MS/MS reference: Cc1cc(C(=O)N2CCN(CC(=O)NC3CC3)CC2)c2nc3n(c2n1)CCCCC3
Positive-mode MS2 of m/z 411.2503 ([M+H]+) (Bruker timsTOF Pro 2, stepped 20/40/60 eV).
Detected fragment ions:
dominant:
200.1190, 228.1136, 411.2518
intermediate:
99.0924, 246.1238, 271.1556, 326.1973
minor:
185.0936, 227.1294
CCS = 200.3
